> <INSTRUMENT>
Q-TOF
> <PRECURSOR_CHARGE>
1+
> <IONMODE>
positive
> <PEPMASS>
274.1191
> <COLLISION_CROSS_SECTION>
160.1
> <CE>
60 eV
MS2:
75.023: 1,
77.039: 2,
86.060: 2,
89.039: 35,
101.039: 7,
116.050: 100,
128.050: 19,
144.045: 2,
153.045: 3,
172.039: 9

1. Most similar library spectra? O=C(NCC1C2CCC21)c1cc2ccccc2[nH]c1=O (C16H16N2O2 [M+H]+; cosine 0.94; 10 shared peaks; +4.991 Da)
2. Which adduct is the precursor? [M+H]+
3. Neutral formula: C14H15N3O3
4. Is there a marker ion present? 77.039 = phenyl
5. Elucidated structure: NC(=O)CCCNC(=O)c1cc2ccccc2[nH]c1=O
